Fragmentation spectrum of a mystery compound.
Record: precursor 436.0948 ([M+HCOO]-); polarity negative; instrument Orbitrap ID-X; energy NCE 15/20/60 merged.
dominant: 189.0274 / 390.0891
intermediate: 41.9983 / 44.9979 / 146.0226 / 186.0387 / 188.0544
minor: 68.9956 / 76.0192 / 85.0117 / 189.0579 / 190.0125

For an [M+HCOO]- ion, the uncharged species has mass 436.0948 - 44.9982 = 391.0966 Da.
Formula: C19H16F3N3OS, -0.1 ppm, RDBE 12 (one of 84 candidates at 5 ppm).
Key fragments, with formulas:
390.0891 C19H15F3N3OS-, loss of formic acid from the adduct (CH2O2)
146.0226 C6H3F3N-, loss of C14H14N2O3S
41.9983 CNO-, loss of C19H17F3N2O2S; cyanate
Give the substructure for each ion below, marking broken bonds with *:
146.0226 *c1ccc(C(F)(F)F)nc1
Conclusion: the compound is Cc1sc(CCNC(=O)c2ccc(C(F)(F)F)nc2)nc1-c1ccccc1, formula C19H16F3N3OS.
